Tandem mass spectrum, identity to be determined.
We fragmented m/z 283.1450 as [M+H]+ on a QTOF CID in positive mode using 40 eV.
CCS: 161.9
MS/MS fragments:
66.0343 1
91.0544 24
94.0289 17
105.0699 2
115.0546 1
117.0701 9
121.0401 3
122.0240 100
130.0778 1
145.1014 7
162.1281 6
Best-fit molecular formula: C17H18N2O2
Suggested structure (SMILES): O=C(c1cccnc1O)N1CCCC1Cc1ccccc1
